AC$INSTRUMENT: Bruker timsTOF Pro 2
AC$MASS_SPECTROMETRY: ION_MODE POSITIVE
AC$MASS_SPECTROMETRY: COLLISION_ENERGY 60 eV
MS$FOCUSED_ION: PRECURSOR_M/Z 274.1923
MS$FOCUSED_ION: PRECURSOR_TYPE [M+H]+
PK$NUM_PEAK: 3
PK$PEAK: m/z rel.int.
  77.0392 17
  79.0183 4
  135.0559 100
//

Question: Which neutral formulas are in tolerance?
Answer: C14H28NO2P (-2.7 ppm), C16H23N3O (+3.3 ppm), C15H28ClNO (-3.4 ppm), C13H27N3OS (-9.0 ppm); 7 CHNOPSFCl formulas within 10 ppm
Question: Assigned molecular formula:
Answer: C16H23N3O
Question: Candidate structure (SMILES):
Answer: C(=O)(c1cc2n(n1)CCC2)N1CCCC1C1CCCC1
